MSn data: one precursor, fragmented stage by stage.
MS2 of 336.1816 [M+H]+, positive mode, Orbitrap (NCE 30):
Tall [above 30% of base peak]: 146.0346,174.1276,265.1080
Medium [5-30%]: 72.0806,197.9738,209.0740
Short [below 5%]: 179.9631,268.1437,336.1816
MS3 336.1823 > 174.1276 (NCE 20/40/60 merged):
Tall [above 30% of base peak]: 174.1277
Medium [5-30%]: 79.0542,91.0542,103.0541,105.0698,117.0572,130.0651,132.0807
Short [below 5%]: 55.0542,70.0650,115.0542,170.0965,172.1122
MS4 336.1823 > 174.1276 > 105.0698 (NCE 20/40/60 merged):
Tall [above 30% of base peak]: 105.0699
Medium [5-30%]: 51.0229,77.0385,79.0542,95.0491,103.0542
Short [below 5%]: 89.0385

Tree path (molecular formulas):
C19H22N5O+ -(C7H6N4O)-> C12H16N+ -(C4H7N)-> C8H9+
formula: C19H21N5O
smiles: O=C(NC(CN1CCCC1)c1ccccc1)c1cnn2ccncc12
